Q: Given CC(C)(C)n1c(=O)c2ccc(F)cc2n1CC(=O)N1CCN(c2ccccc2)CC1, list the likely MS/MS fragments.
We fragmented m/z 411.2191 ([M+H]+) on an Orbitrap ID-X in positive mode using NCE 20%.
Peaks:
153.0456 2.4 (C7H6FN2O+) | 163.1228 76.5 (C10H15N2+) | 193.0406 71.1 (C9H6FN2O2+) | 203.1178 4.5 (C12H15N2O+) | 249.1033 11.4 (C13H14FN2O2+) | 355.1556 100.0 | 411.2184 61.2 (C23H28FN4O2+)
